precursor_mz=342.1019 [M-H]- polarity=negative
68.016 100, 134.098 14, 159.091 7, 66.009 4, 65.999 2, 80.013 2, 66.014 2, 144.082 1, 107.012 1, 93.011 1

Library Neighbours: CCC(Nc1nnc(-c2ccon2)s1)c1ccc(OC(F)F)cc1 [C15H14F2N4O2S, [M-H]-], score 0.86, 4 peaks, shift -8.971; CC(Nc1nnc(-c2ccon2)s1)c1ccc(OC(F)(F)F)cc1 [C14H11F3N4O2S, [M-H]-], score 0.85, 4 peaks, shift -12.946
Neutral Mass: 343.1103
Formula: C16H17N5O2S
Groups: amide; benzene ring
Name: 2-{[5-(1,2-oxazol-3-yl)-1,3,4-thiadiazol-2-yl]amino}-N-(2,4,6-trimethylphenyl)acetamide
Smiles: Cc1cc(C)c(NC(=O)CNc2nnc(-c3ccon3)s2)c(C)c1
Instrument: Bruker timsTOF Pro 2
Collision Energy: 60 eV
Ccs: 187.4
